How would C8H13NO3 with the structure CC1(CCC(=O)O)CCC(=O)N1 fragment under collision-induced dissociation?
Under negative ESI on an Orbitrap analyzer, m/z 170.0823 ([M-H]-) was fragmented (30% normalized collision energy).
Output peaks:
{126.092, 1.000 C7H12NO- | 110.061, 0.776 C6H8NO- | 170.082, 0.280 C8H12NO3- | 41.998, 0.163 CNO- | 96.045, 0.127 C5H6NO- | 152.072, 0.022 C8H10NO2-}
